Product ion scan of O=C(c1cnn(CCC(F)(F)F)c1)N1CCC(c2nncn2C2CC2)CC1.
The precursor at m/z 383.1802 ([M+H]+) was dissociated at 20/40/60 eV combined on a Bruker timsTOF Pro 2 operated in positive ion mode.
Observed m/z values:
strong (>30%): 95.025 [C4H3N2O+] 191.044 [C7H6F3N2O+] 383.182 [C17H22F3N6O+]
medium (5-30%): 219.125 [C11H15N4O+]
weak (<5%): 191.130 [C10H15N4+]
CCS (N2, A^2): 184.2
